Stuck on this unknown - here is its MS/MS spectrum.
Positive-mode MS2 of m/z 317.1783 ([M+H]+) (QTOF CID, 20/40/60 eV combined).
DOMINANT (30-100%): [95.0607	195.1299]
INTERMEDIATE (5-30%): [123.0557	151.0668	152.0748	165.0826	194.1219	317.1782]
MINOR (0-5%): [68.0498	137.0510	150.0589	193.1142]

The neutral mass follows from [M+H]+ as 317.1783 - 1.0073 = 316.1710 Da.
Note: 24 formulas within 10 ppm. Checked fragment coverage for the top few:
C14H22F2N4O2 -0.2 ppm, 100%
C15H26FN2O2P -1.8 ppm, 100%
C17H21FN4O +3.4 ppm, 100%
C14H25FN4OS -7.2 ppm, 100%
Candidates C17H21FN4O and C14H22F2N4O2 explain the spectrum equally; C17H21FN4O is correct (+3.4 ppm, RDBE 9).
Product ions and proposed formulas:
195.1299 C11H16FN2+, loss of C6H6N2O
194.1219 C11H15FN2+, loss of C6H7N2O
165.0826 C9H10FN2+, loss of C8H12N2O
152.0748 C8H9FN2+, loss of C9H13N2O
151.0668 C8H8FN2+, loss of C9H14N2O
123.0557 C6H7N2O+, loss of C11H15FN2
95.0607 C5H7N2+, loss of C12H15FN2O
Fragment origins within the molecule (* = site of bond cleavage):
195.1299 *N1CCN(CCC)c2ccc(F)cc21
194.1219 *N1CCN(CCC)c2ccc(F)cc21
165.0826 *CN1CCN(*)c2cc(F)ccc21
152.0748 *N1CCN(*)c2cc(F)ccc21
Record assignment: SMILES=CCCN1CCN(C(=O)Cc2ccn(C)n2)c2cc(F)ccc21; formula=C17H21FN4O
